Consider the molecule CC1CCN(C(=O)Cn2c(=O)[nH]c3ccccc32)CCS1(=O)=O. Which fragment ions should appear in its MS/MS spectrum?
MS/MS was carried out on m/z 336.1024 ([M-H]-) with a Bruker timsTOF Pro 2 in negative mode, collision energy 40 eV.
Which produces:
+++ (30-100%): 145.041 [C8H5N2O-] | ++ (5-30%): 173.036 [C9H5N2O2-] / 90.986 [C2H3O2S-] / 63.963 [O2S-] / 117.046 [C7H5N2-] | + (0-5%): 147.057 [C8H7N2O-]
